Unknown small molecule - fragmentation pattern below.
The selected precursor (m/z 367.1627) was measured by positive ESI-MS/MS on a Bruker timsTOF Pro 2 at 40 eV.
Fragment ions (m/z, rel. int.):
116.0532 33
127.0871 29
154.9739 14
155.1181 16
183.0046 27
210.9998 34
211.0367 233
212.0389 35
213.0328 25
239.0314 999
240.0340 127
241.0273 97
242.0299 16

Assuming [M+H]+, what neutral mass results? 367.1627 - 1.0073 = 366.1554 Da.
Formula: C17H26N4OS2, +1.7 ppm, RDBE 7 (one of 76 candidates at 10 ppm).
Fragment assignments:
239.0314 C10H11N2OS2+, loss of C7H16N2
211.0367 C9H11N2S2+, loss of C8H16N2O
210.9998 C8H7N2OS2+, loss of C9H20N2
The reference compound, CCN(CC)c1nc2sc(C(=O)N3CCC(N(C)CC)C3)cc2s1, has the formula C17H26N4OS2.
